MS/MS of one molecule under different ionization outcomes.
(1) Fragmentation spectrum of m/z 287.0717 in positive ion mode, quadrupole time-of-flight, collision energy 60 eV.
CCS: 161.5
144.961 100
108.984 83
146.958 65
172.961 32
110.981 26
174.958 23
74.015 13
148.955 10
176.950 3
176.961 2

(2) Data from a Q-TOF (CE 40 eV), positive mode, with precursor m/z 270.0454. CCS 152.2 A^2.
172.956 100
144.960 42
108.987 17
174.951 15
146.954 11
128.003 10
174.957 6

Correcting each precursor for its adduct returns 286.0644 from 287.0717 as [M+H]+, 286.0647 from 270.0454 as [M+H-NH3]+.
- What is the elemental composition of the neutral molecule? C13H16Cl2N2O
- Main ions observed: from the [M+H]+ precursor, 144.961 C6H3Cl2+; 108.984 C6H2Cl+; 74.015 C6H2+
- Propose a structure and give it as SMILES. NCC1CCN(C(=O)c2cccc(Cl)c2Cl)CC1
